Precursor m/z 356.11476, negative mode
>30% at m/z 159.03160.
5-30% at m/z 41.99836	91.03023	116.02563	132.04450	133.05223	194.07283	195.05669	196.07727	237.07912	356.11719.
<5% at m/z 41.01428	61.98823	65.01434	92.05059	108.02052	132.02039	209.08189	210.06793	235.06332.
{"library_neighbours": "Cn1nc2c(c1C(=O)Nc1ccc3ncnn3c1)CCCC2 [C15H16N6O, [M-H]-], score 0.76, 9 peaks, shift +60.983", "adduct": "[M-H]-", "formula": "C20H15N5O2", "fragments": "237.07912 C13H9N4O-; 159.03160 C7H3N4O-; 133.05223 C6H5N4-", "rdbe": "16", "smiles": "O=C(Nc1ccccc1)c1cccc(C(=O)Nc2ccc3nncn3c2)c1", "instrument": "Orbitrap ID-X", "collision_energy": "45% (normalized)"}
